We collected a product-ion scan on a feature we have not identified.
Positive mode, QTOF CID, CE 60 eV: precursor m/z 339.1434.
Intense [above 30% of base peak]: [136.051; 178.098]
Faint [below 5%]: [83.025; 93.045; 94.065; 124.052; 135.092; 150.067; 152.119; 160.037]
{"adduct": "[M+H]+", "neutral_mass": "338.1354", "fragments": "178.098 C9H12N3O+; 136.051 C6H6N3O+; 135.092 C8H11N2+", "formula": "C16H17F3N4O", "name": "N-(2-methyl-4,5,6,7-tetrahydro-2H-indazol-3-yl)-2-[6-(trifluoromethyl)pyridin-2-yl]acetamide", "smiles": "Cn1nc2c(c1NC(=O)Cc1cccc(C(F)(F)F)n1)CCCC2"}
